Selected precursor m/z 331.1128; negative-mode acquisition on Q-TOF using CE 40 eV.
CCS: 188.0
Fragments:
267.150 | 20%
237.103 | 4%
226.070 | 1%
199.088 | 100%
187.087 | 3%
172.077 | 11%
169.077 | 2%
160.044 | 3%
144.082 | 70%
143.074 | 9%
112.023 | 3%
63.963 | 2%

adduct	[M-H]-
neutral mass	332.1195
precursor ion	C17H19N2O3S-
fragments	267.150 C17H19N2O-; 199.088 C12H11N2O-; 172.077 C11H10NO-; 144.082 C10H10N-; 143.074 C10H9N-
neutral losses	O2S (sulfur dioxide) to 267.150
formula	C17H20N2O3S
rdbe	9
groups	amide; benzene ring; indole
smiles	Cc1cc(C)c2cc(C(=O)N3CC(C4CS(=O)(=O)C4)C3)[nH]c2c1
